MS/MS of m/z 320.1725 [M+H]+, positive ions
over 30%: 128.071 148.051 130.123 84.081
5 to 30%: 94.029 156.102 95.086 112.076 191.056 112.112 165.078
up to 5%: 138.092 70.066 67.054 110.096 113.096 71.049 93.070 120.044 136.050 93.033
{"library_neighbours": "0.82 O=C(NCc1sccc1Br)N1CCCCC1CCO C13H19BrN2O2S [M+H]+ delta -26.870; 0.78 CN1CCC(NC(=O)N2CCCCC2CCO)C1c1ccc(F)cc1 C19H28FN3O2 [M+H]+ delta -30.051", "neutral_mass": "319.1644", "formula": "C15H21N5O3", "smiles": "O=C(NCc1nc(-c2ccco2)n[nH]1)N1CCCCC1CCO", "instrument": "Bruker timsTOF Pro 2", "collision_energy": "40 eV", "ccs": "176.4"}
